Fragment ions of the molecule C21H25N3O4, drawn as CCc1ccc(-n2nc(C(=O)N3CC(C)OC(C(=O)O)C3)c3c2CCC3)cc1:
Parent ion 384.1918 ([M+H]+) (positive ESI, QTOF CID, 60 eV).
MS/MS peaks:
239.1187 100 C15H15N2O+
224.0954 12
211.1237 6 C14H15N2+
211.0877 13 C13H11N2O+
209.1083 5 C14H13N2+
196.1000 6 C13H12N2+
195.0936 8 C13H11N2+
184.1126 5
183.0927 21 C12H11N2+
182.0866 7 C12H10N2+
181.0768 7 C12H9N2+
156.0817 44
155.0628 21
145.0893 9
143.0750 5
130.0665 11
128.0516 13
117.0582 5
105.0709 6 C8H9+
CCS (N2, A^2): 196.5
